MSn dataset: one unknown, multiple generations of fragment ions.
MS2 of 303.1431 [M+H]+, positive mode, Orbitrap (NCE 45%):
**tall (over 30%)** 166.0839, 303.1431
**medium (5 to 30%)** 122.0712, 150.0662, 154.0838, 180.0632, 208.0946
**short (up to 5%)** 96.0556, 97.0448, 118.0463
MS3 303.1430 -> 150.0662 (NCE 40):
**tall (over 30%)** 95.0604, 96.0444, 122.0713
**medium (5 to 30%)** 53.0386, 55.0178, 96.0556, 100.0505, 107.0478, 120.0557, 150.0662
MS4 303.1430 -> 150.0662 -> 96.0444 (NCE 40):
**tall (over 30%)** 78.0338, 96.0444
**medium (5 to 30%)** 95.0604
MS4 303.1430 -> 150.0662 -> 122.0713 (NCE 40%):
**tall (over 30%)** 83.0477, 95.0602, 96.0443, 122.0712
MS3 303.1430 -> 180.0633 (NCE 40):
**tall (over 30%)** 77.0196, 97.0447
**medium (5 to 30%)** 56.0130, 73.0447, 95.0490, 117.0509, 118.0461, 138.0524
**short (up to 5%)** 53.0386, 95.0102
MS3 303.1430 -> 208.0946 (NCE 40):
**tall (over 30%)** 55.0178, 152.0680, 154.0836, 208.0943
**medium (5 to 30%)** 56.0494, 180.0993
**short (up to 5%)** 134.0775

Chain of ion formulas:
C13H18F3N4O+ -(C6H10F3N)-> C7H8N3O+ -(C2H2N2)-> C5H6NO+
C13H18F3N4O+ -(C6H10F3N)-> C7H8N3O+ -(CO)-> C6H8N3+
C13H18F3N4O+ -(C6H9N3)-> C7H9F3NO+
C13H18F3N4O+ -(C4H5N3)-> C9H13F3NO+
1. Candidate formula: C13H17F3N4O
2. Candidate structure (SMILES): O=C(C1CCc2nncn2C1)N1CCC(C(F)(F)F)CC1
